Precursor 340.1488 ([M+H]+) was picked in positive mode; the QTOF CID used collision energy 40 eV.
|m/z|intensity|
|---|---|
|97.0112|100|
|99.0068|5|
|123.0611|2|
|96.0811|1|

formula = C19H21N3OS
smiles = N#Cc1ccc(C(=O)NCC2CCN(Cc3cccs3)CC2)cc1
